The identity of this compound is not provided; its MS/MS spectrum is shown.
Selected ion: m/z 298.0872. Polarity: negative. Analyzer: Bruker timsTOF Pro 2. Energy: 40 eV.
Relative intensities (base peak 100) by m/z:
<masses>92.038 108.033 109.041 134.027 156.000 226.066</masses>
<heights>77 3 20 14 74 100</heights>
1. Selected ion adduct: [M-H]-
2. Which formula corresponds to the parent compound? C12H17N3O4S
3. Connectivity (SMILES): O=C(O)CCNc1cc(S(=O)(=O)N2CCCC2)ccn1
4. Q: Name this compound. 3-{[4-(pyrrolidine-1-sulfonyl)pyridin-2-yl]amino}propanoic acid
